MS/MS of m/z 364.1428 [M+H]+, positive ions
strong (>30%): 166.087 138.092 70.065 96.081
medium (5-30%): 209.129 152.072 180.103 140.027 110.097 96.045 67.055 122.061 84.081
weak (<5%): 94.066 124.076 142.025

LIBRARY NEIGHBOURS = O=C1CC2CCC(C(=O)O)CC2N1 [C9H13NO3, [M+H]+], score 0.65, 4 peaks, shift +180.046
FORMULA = C18H22ClN3O3
FRAGMENTS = 166.087 C9H12NO2+, 138.092 C8H12NO+, 70.065 C4H8N+
GROUPS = amide, imide, tertiary amine, benzene ring, piperidine, aryl chloride
SMILES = O=C1CCCC(=O)N1C1CCN(CC(=O)Nc2ccc(Cl)cc2)CC1
INSTRUMENT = Bruker timsTOF Pro 2
COLLISION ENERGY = 60 eV
CCS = 195.3
